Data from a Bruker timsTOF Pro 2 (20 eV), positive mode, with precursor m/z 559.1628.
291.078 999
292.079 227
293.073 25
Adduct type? [2M+Na]+
Identify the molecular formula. C12H16N2O3S
